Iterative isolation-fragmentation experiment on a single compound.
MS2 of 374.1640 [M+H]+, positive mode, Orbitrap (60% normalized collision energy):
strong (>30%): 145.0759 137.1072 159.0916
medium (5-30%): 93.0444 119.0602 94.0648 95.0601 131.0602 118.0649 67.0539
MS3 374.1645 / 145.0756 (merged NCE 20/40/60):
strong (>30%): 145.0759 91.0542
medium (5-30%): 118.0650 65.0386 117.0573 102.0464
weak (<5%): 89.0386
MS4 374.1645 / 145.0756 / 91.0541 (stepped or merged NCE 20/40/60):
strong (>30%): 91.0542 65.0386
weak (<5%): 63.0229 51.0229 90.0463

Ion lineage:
C18H24N5O2S+, minus C9H15N3O2S gives C9H9N2+, minus C2H2N2 gives C7H7+
1. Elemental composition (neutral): C18H23N5O2S
2. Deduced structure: Cn1nc2c(c1S(=O)(=O)NCCc1nn(C)c3ccccc13)CCCC2
